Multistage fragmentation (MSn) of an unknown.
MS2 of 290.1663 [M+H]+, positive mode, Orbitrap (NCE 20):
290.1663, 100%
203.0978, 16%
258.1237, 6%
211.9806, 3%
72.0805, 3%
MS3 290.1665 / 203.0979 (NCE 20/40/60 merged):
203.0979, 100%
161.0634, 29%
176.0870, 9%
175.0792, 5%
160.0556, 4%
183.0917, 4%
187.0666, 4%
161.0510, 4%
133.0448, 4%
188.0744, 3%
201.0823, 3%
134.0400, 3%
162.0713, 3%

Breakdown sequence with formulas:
C16H21FN3O+, minus C4H9NO gives C12H12FN2+
So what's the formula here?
C16H20FN3O
Structure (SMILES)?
c1c(C)nc2ccc(F)cc2c1NC(C)C(=O)N(C)CC
